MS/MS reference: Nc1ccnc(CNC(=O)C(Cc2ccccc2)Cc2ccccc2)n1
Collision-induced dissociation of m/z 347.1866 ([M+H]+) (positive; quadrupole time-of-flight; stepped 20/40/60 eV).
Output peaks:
s over 30%:
91.055 / 347.188 / 125.083 / 117.070
m 5 to 30%:
329.177 / 96.056 / 109.064 / 223.112 / 108.056 / 115.055
w up to 5%:
81.045
CCS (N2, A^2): 183.3
